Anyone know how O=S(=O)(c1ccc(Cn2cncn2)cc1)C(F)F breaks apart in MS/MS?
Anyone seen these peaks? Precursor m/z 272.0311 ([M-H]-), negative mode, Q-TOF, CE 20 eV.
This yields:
144.044 (2), 147.059 (4), 157.065 (40, C9H7N3-), 165.997 (5), 167.005 (12), 173.060 (18), 221.028 (86, C9H7N3O2S-), 272.030 (100, C10H8F2N3O2S-)
Ion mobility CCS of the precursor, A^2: 151.2
